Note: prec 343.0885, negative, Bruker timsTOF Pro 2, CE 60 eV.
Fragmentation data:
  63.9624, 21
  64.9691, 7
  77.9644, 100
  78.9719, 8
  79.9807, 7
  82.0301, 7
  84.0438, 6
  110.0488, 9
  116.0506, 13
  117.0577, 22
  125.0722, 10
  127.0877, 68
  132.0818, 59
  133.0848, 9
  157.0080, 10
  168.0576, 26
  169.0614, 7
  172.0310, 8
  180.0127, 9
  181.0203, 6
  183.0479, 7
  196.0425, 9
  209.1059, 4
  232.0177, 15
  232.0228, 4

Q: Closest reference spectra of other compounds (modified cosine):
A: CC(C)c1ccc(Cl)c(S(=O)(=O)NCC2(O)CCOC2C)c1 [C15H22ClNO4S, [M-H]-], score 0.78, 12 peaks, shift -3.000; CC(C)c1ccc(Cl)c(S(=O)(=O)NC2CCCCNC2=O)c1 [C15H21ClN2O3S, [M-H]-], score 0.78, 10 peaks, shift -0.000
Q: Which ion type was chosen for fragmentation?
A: [M-H]-
Q: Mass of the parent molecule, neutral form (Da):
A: 344.0961
Q: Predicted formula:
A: C15H21ClN2O3S
Q: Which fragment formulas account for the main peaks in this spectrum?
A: 196.0425 C9H10NO2S-, 180.0127 C8H6NO2S-, 157.0080 C5H5N2O2S-, 127.0877 C6H11N2O-, 125.0722 C6H9N2O-, 110.0488 C5H6N2O-, 77.9644 NO2S-, 63.9624 O2S-
Q: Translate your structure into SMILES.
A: CC(C)c1ccc(Cl)c(S(=O)(=O)NC2CCC(=O)N(C)C2)c1
